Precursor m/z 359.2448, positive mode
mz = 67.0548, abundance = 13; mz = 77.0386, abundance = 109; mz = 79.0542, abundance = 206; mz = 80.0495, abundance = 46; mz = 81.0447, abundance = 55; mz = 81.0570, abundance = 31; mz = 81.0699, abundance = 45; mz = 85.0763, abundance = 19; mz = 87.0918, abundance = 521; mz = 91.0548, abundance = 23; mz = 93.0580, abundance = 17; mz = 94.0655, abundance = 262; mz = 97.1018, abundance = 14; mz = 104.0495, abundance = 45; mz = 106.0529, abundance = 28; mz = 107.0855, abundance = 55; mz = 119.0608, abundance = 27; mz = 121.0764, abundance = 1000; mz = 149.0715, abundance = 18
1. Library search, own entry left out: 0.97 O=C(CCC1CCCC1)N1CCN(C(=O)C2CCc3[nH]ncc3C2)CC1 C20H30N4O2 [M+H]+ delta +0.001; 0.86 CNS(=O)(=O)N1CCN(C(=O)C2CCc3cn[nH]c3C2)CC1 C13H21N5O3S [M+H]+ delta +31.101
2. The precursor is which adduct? [M+H]+
3. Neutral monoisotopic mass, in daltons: 358.2369
4. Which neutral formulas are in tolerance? C17H31FN4O3 (-1.4 ppm), C20H30N4O2 (+1.8 ppm), C15H31ClN8 (+4.2 ppm), C18H29F3N4 (+8.6 ppm), C25H30N2 (-9.4 ppm); 25 CHNOPSFCl formulas within 10 ppm
5. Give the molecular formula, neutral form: C20H30N4O2
6. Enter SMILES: O=C(CCC1CCCC1)N1CCN(C(=O)C2CCc3cn[nH]c3C2)CC1
7. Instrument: Bruker timsTOF Pro 2
8. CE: 60 eV
9. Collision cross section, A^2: 184.9
